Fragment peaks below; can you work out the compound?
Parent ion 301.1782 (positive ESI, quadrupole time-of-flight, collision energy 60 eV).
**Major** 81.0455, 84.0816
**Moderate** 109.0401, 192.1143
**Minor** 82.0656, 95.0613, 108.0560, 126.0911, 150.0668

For [M+H]+ the neutral molecule weighs 301.1782 - 1.0073 = 300.1709.
Accurate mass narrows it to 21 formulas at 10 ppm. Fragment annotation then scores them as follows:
C12H21FN6O2 -0.3 ppm, 100%
C13H25N4O2P -2.0 ppm, 100%
C15H20N6O +3.5 ppm, 100%
C12H24N6OS -7.7 ppm, 100%
C14H24N2O5 +8.0 ppm, 100%
Equally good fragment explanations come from C15H20N6O and C14H24N2O5. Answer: C15H20N6O, with +3.5 ppm error and RDBE 9.
Top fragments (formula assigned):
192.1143 C10H14N3O+, loss of C5H7N3
109.0401 C5H5N2O+, loss of C10H16N4
84.0816 C5H10N+, loss of C10H11N5O
82.0656 C5H8N+, loss of C10H13N5O
81.0455 C4H5N2+, loss of C11H16N4O
Substructure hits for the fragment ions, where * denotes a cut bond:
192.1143 *CC1CCCN1C(=O)Cc1ccn[nH]1
109.0401 *C(=O)Cc1ccn[nH]1
84.0816 *CC1CCCN1*
82.0656 *CC1CCCN1*
These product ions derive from O=C(Cc1ccn[nH]1)N1CCCC1Cn1cc(C2CC2)nn1, molecular formula C15H20N6O.
